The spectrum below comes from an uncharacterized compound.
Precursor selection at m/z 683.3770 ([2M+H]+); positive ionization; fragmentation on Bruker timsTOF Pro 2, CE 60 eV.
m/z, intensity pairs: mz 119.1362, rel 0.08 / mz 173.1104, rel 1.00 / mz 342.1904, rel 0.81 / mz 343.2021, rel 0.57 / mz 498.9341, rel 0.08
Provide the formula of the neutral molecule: C18H23N5O2. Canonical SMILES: CCCn1c(CN2CCN3C(=O)C(=O)NCC3C2)nc2ccccc21. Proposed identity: 8-[(1-propyl-1H-1,3-benzodiazol-2-yl)methyl]-octahydro-1H-[1,4]diazino[1,2-a]pyrazine-3,4-dione.
